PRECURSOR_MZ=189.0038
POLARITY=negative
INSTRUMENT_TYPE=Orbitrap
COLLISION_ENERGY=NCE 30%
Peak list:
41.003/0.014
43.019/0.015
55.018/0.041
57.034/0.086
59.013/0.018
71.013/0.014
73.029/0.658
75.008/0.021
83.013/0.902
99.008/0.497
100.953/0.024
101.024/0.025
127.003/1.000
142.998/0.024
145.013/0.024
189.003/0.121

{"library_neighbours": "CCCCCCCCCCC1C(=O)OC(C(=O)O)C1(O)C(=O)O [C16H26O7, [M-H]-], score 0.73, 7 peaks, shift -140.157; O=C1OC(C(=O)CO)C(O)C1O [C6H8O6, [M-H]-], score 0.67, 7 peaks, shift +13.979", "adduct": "[M-H]-", "neutral_mass": "190.0114", "formula": "C6H6O7", "fragments": "127.003 C5H3O4-; 83.013 C4H3O2-; 73.029 C3H5O2-", "class": "Carboxylic acids and derivatives", "smiles": "O=C1CC(O)(C(=O)O)C(C(=O)O)O1", "name": "Garcinia lactone", "main_genus": "Garcinia"}
